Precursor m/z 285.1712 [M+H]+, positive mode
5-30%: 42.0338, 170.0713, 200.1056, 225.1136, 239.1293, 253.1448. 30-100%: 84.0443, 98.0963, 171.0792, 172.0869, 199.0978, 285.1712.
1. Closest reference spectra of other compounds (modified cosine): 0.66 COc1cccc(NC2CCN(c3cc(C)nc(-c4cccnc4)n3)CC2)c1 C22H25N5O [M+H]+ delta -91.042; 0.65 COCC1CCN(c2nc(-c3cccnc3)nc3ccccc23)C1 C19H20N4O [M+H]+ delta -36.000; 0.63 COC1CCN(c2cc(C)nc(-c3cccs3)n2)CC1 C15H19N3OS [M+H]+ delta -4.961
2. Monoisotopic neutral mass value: 284.1637
3. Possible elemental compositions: C16H20N4O (+0.7 ppm), C16H28S2 (+2.4 ppm), C13H21FN4O2 (-3.3 ppm); 6 CHNOPSFCl formulas within 5 ppm
4. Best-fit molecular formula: C16H20N4O
5. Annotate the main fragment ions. 199.0978 C11H11N4+; 172.0869 C10H10N3+; 171.0792 C10H9N3+; 98.0963 C6H12N+; 84.0443 C4H6NO+
6. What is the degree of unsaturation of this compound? 9
7. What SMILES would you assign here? Cc1cc(N2CCC(CO)CC2)nc(-c2cccnc2)n1
8. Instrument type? Orbitrap ID-X
9. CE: NCE 60
